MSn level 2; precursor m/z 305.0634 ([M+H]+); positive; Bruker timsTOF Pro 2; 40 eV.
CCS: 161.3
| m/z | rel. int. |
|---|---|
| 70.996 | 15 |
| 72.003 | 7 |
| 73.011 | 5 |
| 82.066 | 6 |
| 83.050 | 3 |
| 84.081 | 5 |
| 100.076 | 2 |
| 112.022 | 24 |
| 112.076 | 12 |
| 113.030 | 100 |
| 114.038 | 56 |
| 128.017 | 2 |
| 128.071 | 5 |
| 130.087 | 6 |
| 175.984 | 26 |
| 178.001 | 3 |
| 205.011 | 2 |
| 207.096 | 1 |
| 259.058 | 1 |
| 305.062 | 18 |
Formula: C11H16N2O4S2
In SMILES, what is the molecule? Cc1nc(C)c(S(=O)(=O)N2CC(C)C(C(=O)O)C2)s1
